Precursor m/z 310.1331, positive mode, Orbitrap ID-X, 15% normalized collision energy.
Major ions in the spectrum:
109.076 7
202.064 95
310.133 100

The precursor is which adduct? [M+H]+. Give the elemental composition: C13H19N5O2S. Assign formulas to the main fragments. 202.064 C7H12N3O2S+, 109.076 C6H9N2+. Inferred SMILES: CCc1cc(CNS(=O)(=O)c2cn3c(n2)CCCC3)[nH]n1.
